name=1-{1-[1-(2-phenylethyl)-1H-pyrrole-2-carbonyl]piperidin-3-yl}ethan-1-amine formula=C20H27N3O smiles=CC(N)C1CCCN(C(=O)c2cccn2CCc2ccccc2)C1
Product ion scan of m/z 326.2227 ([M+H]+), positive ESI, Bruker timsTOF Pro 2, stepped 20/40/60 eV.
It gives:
>30%: m/z 105.0707 [C8H9+], 198.0920 [C13H12NO+], 326.2232 [C20H28N3O+]
5-30%: m/z 77.0391 [C6H5+], 79.0547 [C6H7+], 103.0549 [C8H7+], 112.1129 [C7H14N+], 131.0499, 155.1187 [C8H15N2O+], 168.0815 [C12H10N+], 170.0970 [C12H12N+], 180.0814 [C13H10N+]
Collision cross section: 171.5
